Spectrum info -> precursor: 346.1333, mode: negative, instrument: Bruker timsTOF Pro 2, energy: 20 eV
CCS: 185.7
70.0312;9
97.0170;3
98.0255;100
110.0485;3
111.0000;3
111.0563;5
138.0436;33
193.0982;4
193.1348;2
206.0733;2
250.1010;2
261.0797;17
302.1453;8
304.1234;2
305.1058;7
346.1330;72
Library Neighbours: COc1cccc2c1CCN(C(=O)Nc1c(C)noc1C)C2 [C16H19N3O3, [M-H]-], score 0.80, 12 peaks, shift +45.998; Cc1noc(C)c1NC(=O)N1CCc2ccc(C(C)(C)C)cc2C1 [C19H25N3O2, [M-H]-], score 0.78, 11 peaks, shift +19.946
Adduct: [M-H]-
Neutral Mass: 347.1401
Formula: C18H22ClN3O2
Smiles: Cc1noc(C)c1NC(=O)N1CCCCCC1c1ccc(Cl)cc1
